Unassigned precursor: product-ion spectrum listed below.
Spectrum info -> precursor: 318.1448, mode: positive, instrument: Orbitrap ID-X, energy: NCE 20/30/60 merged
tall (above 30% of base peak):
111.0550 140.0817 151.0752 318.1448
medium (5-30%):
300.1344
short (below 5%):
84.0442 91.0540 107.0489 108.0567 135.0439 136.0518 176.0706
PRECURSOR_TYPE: [M+H]+. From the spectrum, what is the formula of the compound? C16H19N3O4. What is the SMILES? COc1ccc(CC(=O)NCc2nc(=O)cc(C)[nH]2)cc1OC.
